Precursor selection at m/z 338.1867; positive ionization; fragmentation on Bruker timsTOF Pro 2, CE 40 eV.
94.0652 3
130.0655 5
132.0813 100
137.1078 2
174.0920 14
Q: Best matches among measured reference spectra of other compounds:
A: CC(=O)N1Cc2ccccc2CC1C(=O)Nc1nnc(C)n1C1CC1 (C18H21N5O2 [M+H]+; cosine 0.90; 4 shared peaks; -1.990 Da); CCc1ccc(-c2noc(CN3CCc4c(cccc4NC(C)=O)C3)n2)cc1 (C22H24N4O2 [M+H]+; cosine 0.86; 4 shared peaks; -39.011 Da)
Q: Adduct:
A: [M+H]+
Q: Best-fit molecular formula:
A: C20H23N3O2
Q: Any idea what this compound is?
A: (3S)-2-acetyl-N-methyl-N-[2-(pyridin-2-yl)ethyl]-1,2,3,4-tetrahydroisoquinoline-3-carboxamide
Q: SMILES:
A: CC(=O)N1Cc2ccccc2CC1C(=O)N(C)CCc1ccccn1
